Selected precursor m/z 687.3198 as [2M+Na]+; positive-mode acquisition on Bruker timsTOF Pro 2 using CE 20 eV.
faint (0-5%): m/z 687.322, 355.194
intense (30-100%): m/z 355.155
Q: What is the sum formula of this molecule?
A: C17H21FN4O2
